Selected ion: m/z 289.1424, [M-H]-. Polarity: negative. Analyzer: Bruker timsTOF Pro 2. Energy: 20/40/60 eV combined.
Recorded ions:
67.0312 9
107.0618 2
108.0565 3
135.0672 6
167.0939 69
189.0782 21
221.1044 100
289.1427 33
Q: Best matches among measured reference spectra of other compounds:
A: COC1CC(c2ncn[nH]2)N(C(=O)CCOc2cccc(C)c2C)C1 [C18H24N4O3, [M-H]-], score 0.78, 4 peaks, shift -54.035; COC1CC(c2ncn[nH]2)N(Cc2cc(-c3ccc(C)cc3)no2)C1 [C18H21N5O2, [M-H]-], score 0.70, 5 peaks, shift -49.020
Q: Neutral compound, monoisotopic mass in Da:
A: 290.1491
Q: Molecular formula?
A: C13H18N6O2
Q: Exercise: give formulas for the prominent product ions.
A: 221.1044 C10H13N4O2-, 189.0782 C9H9N4O-, 167.0939 C7H11N4O-, 135.0672 C6H7N4-, 67.0312 C3H3N2-
Q: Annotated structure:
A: COC1CN(C(=O)CCn2cccn2)CC1c1c[nH]nn1
